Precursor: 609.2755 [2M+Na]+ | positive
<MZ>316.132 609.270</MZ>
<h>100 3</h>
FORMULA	C16H20FNO3
INSTRUMENT	Bruker timsTOF Pro 2
COLLISION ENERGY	20/40/60 eV combined
CCS	234.1
